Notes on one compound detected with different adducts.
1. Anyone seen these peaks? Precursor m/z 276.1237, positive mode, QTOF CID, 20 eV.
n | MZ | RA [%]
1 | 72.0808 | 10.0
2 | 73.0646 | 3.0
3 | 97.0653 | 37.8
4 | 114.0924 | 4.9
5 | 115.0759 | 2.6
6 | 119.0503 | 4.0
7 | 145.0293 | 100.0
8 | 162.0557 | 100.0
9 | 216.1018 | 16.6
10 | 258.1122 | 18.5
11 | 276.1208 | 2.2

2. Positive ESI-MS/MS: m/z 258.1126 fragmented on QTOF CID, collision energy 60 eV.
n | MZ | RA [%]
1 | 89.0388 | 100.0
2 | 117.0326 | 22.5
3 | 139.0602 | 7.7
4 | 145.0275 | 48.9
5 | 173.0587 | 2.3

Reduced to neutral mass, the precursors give 275.1164 from 276.1237 as [M+H]+, 275.1159 from 258.1126 as [M+H-H2O]+.
formula: C15H17NO4
fragments: from the [M+H]+ precursor, 258.1122 C15H16NO3+, 216.1018 C13H14NO2+, 162.0557 C9H8NO2+, 145.0293 C9H5O2+, 97.0653 C6H9O+
name: 3-[(1-benzofuran-3-yl)formamido]-3-methylpentanoic acid
smiles: CCC(C)(CC(=O)O)NC(=O)c1coc2ccccc12
